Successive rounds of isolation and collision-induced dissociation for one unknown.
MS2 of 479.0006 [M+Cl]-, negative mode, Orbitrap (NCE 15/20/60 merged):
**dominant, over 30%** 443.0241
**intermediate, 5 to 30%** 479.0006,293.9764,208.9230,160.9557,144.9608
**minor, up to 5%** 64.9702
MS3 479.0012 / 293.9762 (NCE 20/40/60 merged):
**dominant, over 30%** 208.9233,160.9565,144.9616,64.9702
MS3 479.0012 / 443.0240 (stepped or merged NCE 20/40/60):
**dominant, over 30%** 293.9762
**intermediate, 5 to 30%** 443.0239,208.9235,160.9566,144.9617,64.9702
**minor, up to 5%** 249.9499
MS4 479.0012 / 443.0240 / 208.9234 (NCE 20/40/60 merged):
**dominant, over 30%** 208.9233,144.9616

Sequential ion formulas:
C18H18Cl3N2O5S-, minus C8H8ClNO2 gives C10H10Cl2NO3S-
C18H18Cl3N2O5S-, minus ClH gives C18H17Cl2N2O5S-, minus C12H14N2O3 gives C6H3Cl2O2S-
Formula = C18H18Cl2N2O5S
Smiles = COc1ccc(NC(=O)c2cc(S(=O)(=O)N3CCOCC3)c(Cl)cc2Cl)cc1
